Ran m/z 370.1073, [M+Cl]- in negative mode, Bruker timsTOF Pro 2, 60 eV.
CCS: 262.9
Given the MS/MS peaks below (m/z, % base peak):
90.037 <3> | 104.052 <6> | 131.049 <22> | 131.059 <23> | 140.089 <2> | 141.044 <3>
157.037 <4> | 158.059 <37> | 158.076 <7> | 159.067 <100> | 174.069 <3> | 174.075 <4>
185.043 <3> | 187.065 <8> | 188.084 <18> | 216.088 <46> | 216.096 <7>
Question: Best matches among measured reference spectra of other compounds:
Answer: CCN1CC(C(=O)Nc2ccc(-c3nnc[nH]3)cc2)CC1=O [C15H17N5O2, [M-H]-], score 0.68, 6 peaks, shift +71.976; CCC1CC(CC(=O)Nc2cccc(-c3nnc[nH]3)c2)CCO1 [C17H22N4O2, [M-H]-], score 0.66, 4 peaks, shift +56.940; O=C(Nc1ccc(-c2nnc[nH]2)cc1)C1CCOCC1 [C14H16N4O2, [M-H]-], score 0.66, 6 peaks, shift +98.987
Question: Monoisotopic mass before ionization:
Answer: 335.1382
Question: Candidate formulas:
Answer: C14H22FNO7 (-0.4 ppm), C10H18F5N5O2 (-0.5 ppm), C18H17N5O2 (-1.0 ppm), C11H22F4N3O2P (-2.0 ppm), C13H23ClFN5S (+9.6 ppm); 46 CHNOPSFCl formulas within 10 ppm
Question: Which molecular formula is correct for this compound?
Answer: C18H17N5O2
Question: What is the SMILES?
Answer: O=C(Cc1ccccc1)NCC(=O)Nc1ccc(-c2nnc[nH]2)cc1
